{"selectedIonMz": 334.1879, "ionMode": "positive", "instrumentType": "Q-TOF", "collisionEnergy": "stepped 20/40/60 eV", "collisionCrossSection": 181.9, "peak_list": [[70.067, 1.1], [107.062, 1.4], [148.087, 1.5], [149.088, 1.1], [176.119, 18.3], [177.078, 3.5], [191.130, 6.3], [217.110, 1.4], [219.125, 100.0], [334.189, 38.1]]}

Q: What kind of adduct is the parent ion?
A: [M+H]+
Q: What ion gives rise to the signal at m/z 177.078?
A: C8H9N4O+
Q: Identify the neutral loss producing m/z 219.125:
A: C5H9NO2
Q: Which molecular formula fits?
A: C16H23N5O3
Q: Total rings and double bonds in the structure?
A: 8
Q: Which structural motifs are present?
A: carboxylic acid, aniline nitrogen, urea, pyrrolidine, pyrimidine
Q: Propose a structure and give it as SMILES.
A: Cc1cc(CNC(=O)N2CCC(C(=O)O)C2)nc(N2CCCC2)n1
